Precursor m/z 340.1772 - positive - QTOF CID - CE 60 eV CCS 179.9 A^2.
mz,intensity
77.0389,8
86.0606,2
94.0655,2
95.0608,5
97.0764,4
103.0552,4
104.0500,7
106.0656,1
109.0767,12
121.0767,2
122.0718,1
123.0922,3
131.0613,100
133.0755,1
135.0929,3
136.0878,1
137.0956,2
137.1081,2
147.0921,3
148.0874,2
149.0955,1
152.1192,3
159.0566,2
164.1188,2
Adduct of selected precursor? [M+H]+
What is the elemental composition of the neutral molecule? C18H21N5O2
Label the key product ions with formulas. 152.1192 C8H14N3+; 131.0613 C8H7N2+; 123.0922 C7H11N2+; 109.0767 C6H9N2+; 104.0500 C7H6N+; 97.0764 C5H9N2+; 95.0608 C5H7N2+; 77.0389 C6H5+
Assign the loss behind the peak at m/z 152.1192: C10H8N2O2
rdbe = 11
Any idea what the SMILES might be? c1(C)c(C2OCCC2NC(=O)Cc2ccc3[nH]ncc3c2)cnn1C
